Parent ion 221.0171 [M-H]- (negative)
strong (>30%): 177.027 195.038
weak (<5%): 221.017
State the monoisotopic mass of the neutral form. 222.0252. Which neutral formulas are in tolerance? C10H4F2N2O2 (+1.3 ppm), C12H8ClFO (-1.8 ppm), C15H7Cl (+3.4 ppm), C13H6N2S (-3.6 ppm), C7H5F3N2O3 (-3.8 ppm); 7 CHNOPSFCl formulas within 5 ppm. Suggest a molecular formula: C7H5F3N2O3. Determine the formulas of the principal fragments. 177.027 C6H4F3N2O-. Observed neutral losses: CO2 (carbon dioxide) to 177.027. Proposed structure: O(C)c1ncc(C(=O)O)c(C(F)(F)F)n1. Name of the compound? 2-METHOXY-4-(TRIFLUOROMETHYL)PYRIMIDINE-5-CARBOXYLIC ACID. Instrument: Orbitrap ID-X. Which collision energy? NCE 15.
